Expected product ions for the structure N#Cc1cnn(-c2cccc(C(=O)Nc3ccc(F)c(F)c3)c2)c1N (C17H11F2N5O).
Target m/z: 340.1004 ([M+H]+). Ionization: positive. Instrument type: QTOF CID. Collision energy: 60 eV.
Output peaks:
90.034 : 17, 101.020 : 11, 102.034 : 17, 114.035 : 6, 117.045 : 8, 118.053 : 18, 128.032 : 16, 129.045 : 59, 131.061 : 8, 141.045 : 10, 142.052 : 6, 156.056 : 100, 182.059 : 13, 183.067 : 26
CCS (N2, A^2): 190.0
